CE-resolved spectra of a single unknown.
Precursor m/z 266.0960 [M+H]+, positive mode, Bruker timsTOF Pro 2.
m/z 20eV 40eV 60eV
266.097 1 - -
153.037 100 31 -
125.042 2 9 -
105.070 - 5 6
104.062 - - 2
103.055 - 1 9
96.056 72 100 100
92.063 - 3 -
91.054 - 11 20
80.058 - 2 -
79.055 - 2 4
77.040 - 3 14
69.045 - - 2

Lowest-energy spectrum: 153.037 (C8H9OS+) on top. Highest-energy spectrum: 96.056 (C4H6N3+) on top.
- Top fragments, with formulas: 153.037 C8H9OS+; 96.056 C4H6N3+; 91.054 C7H7+; 77.040 C6H5+
- Write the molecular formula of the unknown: C12H15N3O2S
- Propose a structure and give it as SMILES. c1cc(C)c(C)cc1S(=O)(=O)Cc1cnn(C)n1
